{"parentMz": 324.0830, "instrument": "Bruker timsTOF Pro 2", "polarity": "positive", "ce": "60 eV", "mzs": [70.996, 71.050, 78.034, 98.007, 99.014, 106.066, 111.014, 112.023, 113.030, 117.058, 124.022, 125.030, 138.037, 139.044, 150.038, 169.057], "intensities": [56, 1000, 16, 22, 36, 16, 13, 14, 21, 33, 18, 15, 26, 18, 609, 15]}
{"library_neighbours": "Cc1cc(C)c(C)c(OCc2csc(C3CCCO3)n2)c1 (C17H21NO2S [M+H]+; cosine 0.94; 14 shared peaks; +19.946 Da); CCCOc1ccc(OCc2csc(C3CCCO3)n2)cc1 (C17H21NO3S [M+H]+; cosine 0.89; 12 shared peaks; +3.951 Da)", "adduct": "[M+H]+", "candidate_formulas": "C11H15F2N3O4S (+1.8 ppm), C16H18ClNO2S (+3.2 ppm), C19H14FNOS (-7.1 ppm); 75 CHNOPSFCl formulas within 10 ppm", "formula": "C16H18ClNO2S", "smiles": "CCc1cc(OCc2csc(C3CCCO3)n2)ccc1Cl"}
